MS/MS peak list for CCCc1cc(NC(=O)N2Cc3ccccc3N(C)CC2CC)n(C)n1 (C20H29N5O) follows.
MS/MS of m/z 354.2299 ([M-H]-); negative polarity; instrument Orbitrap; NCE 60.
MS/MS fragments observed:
m/z (Th), Abund, annotation
41.9981, 5, CNO-
70.0657, 65, C4H8N-
106.0657, 25, C7H8N-
116.0501, 25, C8H6N-
123.0797, 46, C6H9N3-
136.0880, 4, C7H10N3-
138.1031, 100, C7H12N3-
189.1387, 7, C12H17N2-
